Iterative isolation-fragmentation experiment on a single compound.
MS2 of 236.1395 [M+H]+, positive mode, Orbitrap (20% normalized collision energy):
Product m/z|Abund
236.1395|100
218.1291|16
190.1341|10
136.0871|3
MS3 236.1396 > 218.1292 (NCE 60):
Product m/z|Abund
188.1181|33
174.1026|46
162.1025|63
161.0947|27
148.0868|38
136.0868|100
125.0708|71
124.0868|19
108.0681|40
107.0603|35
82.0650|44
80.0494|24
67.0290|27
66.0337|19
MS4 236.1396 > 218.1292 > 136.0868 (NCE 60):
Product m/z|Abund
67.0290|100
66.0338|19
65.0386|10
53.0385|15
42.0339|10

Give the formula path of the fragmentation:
C12H18N3O2+ -(H2O)-> C12H16N3O+ -(C5H6O)-> C7H10N3+
1. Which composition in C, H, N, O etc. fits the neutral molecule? C12H17N3O2
2. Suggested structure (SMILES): Cc1cc(C)nc(N2CCC(C(=O)O)CC2)n1
